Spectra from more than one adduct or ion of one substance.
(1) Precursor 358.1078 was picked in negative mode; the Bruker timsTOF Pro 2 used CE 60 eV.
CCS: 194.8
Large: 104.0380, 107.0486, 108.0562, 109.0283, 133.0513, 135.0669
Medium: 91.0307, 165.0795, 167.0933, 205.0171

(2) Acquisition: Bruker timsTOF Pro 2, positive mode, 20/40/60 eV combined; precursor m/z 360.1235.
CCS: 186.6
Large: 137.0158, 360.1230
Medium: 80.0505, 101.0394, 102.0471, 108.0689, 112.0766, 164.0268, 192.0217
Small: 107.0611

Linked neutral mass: 359.1151 from 358.1078 as [M-H]-; 359.1162 from 360.1235 as [M+H]+
Molecular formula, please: C17H18ClN5O2. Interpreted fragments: from the [M+H]+ precursor, 192.0217 C10H7ClNO+, 164.0268 C9H7ClN+, 112.0766 C6H10NO+, 108.0689 C6H8N2+, 80.0505 C5H6N+. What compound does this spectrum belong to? 4-[(3S,4S)-1-{[2-(3-chlorophenyl)-1,3-oxazol-4-yl]methyl}-4-methoxypyrrolidin-3-yl]-1H-1,2,3-triazole. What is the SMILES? COC1CN(Cc2coc(-c3cccc(Cl)c3)n2)CC1c1c[nH]nn1.
